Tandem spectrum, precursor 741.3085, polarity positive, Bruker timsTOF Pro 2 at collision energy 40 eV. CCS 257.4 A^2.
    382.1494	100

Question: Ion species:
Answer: [2M+Na]+
Question: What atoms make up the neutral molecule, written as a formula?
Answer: C17H21N5O4
